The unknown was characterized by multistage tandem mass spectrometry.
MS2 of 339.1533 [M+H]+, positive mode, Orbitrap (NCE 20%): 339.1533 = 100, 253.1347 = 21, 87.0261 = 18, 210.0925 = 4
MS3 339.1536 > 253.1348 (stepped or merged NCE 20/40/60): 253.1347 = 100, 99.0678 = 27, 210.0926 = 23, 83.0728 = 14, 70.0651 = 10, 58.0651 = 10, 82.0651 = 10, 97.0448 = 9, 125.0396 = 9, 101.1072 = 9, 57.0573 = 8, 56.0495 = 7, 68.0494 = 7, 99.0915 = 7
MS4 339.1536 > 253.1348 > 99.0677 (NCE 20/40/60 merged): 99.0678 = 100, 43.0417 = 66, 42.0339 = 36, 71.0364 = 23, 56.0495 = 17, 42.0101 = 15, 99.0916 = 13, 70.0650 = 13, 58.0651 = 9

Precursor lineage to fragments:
C17H24FN2O2S+ -(C4H6S)-> C13H18FN2O2+ -(C8H9FNO)-> C5H9NO+
Formula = C17H23FN2O2S
Smiles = O=C(COc1ccccc1F)N1CCCN(C2CCSC2)CC1
